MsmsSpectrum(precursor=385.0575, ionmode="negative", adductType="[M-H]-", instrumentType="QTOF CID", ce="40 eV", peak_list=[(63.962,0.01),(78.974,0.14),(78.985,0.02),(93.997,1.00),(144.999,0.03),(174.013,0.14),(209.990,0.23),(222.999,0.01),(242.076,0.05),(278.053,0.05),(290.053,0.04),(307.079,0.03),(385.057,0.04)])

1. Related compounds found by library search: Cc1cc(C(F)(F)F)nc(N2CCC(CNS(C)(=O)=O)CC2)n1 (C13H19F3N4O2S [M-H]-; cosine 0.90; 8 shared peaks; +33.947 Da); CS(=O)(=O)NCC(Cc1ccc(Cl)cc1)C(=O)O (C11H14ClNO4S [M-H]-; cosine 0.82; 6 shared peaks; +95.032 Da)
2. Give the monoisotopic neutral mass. 386.0638
3. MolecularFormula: C15H19ClN4O2S2
4. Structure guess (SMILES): CS(=O)(=O)NCC1CCN(c2ccc(-c3ccc(Cl)s3)nn2)CC1
